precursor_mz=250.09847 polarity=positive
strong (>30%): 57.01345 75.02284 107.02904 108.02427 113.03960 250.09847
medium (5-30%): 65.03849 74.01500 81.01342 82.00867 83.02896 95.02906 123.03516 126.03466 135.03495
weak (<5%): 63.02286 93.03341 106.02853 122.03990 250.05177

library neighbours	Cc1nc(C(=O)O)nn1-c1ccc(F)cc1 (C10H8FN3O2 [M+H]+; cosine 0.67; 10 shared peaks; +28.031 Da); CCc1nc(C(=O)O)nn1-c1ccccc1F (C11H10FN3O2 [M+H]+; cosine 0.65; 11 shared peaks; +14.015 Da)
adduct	[M+H]+
formula	C12H12FN3O2
fragments	95.02906 C6H4F+, 75.02284 C6H3+
rdbe	8
groups	carboxylic acid, benzene ring, aryl fluoride
smiles	CC(C)c1nc(C(=O)O)nn1-c1cccc(F)c1
name	1-(3-fluorophenyl)-5-(propan-2-yl)-1H-1,2,4-triazole-3-carboxylic acid
instrument	Orbitrap ID-X, MSn scans merged into one pseudo-MS2
collision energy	merged NCE 20/40/60
